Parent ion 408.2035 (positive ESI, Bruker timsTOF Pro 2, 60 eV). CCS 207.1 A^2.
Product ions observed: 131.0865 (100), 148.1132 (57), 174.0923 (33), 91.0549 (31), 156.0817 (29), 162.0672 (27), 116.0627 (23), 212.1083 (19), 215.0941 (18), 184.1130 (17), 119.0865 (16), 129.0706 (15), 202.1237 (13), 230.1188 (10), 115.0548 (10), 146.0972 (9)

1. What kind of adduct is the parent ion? [M+H]+
2. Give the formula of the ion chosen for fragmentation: C22H26N5O3+
3. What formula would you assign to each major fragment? 212.1083 C14H14NO+, 174.0923 C11H12NO+, 162.0672 C8H8N3O+, 156.0817 C11H10N+, 148.1132 C10H14N+, 131.0865 C10H11+, 116.0627 C9H8+, 91.0549 C7H7+
4. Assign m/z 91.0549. C7H7+
5. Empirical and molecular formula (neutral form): C22H25N5O3
6. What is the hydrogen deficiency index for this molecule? 13
7. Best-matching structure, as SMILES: Cc1cccc2c1CN(C(=O)CCC(=O)Nc1ccc3c(n1)n(C)c(=O)n3C)CC2
